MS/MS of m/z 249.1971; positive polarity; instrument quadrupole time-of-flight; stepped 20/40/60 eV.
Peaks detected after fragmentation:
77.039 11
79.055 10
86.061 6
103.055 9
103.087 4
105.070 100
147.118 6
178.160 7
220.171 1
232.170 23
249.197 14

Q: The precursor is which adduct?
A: [M+H]+
Q: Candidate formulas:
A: C12H25FN2O2 (-0.7 ppm), C13H29O2P (-2.8 ppm), C14H29ClO (-3.5 ppm), C15H24N2O (+3.9 ppm), C12H28N2OS (-9.7 ppm)
Q: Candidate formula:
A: C15H24N2O
Q: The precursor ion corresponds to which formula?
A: C15H25N2O+
Q: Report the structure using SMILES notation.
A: CCC(Cc1ccc(C)cc1)N(C)C(=O)CCN
Q: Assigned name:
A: 3-amino-N-methyl-N-[1-(4-methylphenyl)butan-2-yl]propanamide
